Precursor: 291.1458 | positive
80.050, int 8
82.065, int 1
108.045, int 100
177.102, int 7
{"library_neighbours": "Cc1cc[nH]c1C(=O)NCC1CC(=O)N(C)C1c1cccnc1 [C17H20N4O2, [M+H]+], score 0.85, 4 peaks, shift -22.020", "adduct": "[M+H]+", "neutral_mass": "290.1379", "formula": "C14H18N4O3", "smiles": "Cc1c[nH]cc1C(=O)NC1COCC1Oc1cnn(C)c1", "name": "4-methyl-N-[(3S,4S)-4-[(1-methyl-1H-pyrazol-4-yl)oxy]oxolan-3-yl]-1H-pyrrole-3-carboxamide", "instrument": "Bruker timsTOF Pro 2", "collision_energy": "40 eV", "ccs": "161.6"}
